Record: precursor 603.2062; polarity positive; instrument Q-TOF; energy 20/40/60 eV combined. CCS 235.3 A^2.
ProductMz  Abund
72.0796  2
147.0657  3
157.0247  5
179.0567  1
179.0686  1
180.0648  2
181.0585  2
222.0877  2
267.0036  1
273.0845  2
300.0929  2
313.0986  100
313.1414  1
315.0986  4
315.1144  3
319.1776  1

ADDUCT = [2M+Na]+
NEUTRAL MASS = 290.1089
FORMULA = C15H18N2O2S
GROUPS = carboxylic acid, tertiary amine, benzene ring, thiazole
SMILES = CCc1nc(CN(C)Cc2ccccc2C(=O)O)cs1
